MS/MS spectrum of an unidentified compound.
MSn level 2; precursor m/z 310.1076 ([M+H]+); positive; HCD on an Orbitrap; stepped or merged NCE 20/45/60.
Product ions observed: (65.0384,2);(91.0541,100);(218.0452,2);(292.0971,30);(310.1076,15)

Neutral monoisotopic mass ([M+H]+): 310.1076 - 1.0073 = 309.1003 Da
Formula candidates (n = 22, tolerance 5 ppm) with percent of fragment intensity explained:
C18H15NO4 +0.7 ppm, 100%
C11H15N7O2S -1.5 ppm, 100%
C8H13F2N7O4 +2.0 ppm, 100%
Result: C18H15NO4 (+0.7 ppm, RDBE 12). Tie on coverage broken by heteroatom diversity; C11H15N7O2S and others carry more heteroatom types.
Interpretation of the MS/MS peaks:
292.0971 C18H14NO3+, loss of water (H2O)
91.0541 C7H7+, loss of C11H9NO4; benzyl/tropylium
Compound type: Phenylpropanoids and polyketides > Coumarins and derivatives
On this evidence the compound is 7ACC2 (C18H15NO4), SMILES CN(Cc1ccccc1)c1ccc2cc(C(=O)O)c(=O)oc2c1.
